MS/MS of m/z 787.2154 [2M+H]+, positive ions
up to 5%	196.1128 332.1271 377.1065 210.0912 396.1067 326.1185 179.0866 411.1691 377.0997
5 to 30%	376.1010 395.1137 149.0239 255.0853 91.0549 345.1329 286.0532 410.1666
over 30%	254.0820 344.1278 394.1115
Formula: C22H19NO4S
Groups: carboxylic acid; amide; benzene ring
Smiles: c1ccc(CS(=O)Cc2cccc(NC(=O)c3cccc(C(=O)O)c3)c2)cc1
Name: 3-{[3-(phenylmethanesulfinylmethyl)phenyl]carbamoyl}benzoic acid
Instrument: Bruker timsTOF Pro 2
Collision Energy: 40 eV
Ccs: 268.7
